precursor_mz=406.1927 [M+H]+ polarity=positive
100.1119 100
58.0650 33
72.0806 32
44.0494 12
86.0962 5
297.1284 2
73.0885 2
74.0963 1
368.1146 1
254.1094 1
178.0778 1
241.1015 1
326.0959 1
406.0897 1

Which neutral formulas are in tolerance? C26H28ClNO (-1.3 ppm), C15H27N5O8 (-1.3 ppm), C11H23F4N9O3 (-1.4 ppm), C27H23N3O (+3.2 ppm), C19H24F5N3O (+3.6 ppm); 55 CHNOPSFCl formulas within 5 ppm. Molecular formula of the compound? C26H28ClNO. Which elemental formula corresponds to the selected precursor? C26H29ClNO+. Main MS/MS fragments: 100.1119 C6H14N+; 86.0962 C5H12N+; 72.0806 C4H10N+; 58.0650 C3H8N+; 44.0494 C2H6N+. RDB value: 13. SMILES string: CCN(CC)CCOc1ccc(C(=C(Cl)c2ccccc2)c2ccccc2)cc1. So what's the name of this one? Enclomiphene. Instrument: Orbitrap ID-X. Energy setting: 45% (normalized).
